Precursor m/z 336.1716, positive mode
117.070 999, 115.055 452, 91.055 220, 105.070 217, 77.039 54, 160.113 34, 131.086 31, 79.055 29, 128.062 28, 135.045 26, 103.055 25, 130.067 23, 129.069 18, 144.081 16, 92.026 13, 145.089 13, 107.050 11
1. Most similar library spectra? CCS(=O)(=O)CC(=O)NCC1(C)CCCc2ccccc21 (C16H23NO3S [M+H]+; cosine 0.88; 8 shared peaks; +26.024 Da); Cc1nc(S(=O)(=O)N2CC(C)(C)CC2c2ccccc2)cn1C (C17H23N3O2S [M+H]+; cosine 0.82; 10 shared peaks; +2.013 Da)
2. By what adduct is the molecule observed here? [M+H]+
3. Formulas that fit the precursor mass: C12H23ClFN7O (+2.0 ppm), C20H21N3O2 (+2.8 ppm), C11H24F3N3O5 (-7.4 ppm), C14H26ClN3O4 (+9.4 ppm), C13H26N3O5P (+9.9 ppm); 36 CHNOPSFCl formulas within 10 ppm
4. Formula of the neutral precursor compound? C20H21N3O2
5. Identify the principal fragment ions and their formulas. 160.113 C11H14N+, 131.086 C10H11+, 117.070 C9H9+, 115.055 C9H7+, 105.070 C8H9+, 91.055 C7H7+, 77.039 C6H5+
6. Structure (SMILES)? COc1ccc(-c2nc(CN3CCCc4ccccc4C3)no2)cc1
7. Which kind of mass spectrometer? Bruker timsTOF Pro 2
8. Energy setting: 60 eV
9. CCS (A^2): 184.5
